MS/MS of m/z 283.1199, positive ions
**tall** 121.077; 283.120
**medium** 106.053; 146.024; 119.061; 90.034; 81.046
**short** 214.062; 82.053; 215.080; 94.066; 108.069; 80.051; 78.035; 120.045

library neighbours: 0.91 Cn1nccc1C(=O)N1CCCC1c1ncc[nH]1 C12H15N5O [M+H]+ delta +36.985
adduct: [M+H]+
candidate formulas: C9H20Cl2N6 (-0.1 ppm), C15H14N4O2 (+3.4 ppm), C7H19ClN8S (-5.6 ppm), C8H11FN10O (+8.8 ppm); 27 CHNOPSFCl formulas within 10 ppm
formula: C15H14N4O2
fragments: 146.024 C8H4NO2+; 121.077 C7H9N2+; 106.053 C6H6N2+
smiles: O=C(c1cc2ncccc2o1)N1CCCC1c1ncc[nH]1
instrument: Bruker timsTOF Pro 2
collision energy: stepped 20/40/60 eV
ccs: 167.5
